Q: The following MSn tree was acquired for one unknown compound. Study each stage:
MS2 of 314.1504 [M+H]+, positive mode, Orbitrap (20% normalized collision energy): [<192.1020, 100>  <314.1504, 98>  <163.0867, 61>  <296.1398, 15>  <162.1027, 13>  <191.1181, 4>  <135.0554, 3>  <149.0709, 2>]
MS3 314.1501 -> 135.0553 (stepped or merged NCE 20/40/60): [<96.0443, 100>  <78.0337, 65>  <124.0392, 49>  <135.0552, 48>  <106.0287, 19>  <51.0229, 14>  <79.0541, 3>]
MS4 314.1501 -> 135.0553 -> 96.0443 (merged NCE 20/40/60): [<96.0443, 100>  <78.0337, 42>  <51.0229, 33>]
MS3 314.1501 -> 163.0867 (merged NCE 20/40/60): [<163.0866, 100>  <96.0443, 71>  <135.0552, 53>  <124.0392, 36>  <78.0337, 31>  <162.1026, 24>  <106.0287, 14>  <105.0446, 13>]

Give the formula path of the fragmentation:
C17H20N3O3+ -(C10H13NO2)-> C7H7N2O+ -(C2HN)-> C5H6NO+
C17H20N3O3+ -(C8H9NO2)-> C9H11N2O+
1. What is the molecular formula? C17H19N3O3
2. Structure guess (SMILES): O=C(COc1ccccc1)NCCCNC(=O)c1ccccn1
3. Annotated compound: N-{3-[(2-phenoxyacetyl)amino]propyl}-2-pyridinecarboxamide
